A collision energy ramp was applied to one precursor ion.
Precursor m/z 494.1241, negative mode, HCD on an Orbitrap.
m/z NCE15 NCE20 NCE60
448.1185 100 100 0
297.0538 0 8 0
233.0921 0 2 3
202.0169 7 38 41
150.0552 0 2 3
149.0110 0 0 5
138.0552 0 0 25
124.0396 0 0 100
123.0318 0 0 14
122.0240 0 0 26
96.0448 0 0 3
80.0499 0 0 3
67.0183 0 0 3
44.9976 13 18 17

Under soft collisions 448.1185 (C20H22N3O7S-) leads; under hard collisions 124.0396 (C6H6NO2-) leads.
adduct	[M+HCOO]-
fragments	448.1185 C20H22N3O7S-, 202.0169 C7H8NO4S-, 138.0552 C7H8NO2-, 124.0396 C6H6NO2-, 123.0318 C6H5NO2-, 122.0240 C6H4NO2-, 44.9976 CHO2-
formula	C20H23N3O7S
smiles	COC(=O)c1cc(S(=O)(=O)N2CCCC2C(=O)Nc2ccc3c(c2)OCCO3)cn1C
